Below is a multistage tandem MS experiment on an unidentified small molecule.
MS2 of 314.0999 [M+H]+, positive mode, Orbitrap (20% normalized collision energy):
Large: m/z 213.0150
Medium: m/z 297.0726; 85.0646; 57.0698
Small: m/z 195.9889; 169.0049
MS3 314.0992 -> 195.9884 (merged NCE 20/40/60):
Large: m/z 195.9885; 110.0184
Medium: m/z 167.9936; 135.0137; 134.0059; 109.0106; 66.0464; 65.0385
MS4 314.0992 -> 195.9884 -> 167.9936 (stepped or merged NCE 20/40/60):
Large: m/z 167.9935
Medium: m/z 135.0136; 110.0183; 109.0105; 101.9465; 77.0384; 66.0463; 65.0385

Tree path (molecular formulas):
C13H20N3O2S2+ -(C5H14N2O)-> C8H6NOS2+ -(CO)-> C7H6NS2+
Formula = C13H19N3O2S2
Smiles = Cc1sc(NC(=S)NC(=O)CC(C)C)c(C(N)=O)c1C
